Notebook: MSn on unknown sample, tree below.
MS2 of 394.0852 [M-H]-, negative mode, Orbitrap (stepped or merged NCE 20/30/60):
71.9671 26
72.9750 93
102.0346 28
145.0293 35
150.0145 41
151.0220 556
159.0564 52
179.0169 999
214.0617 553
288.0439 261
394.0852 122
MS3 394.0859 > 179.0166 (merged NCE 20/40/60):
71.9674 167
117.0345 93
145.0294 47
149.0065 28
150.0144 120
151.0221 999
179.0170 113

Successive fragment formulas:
C20H16N3O4S- -(C11H9N3O2)-> C9H7O2S-
Composition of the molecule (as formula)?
C20H17N3O4S
Class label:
Benzodiazines
Elucidated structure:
Cn1c(COc2ccc(CC3SC(=O)NC3=O)cc2)nc2ccccc2c1=O
Compound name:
Balaglitazone
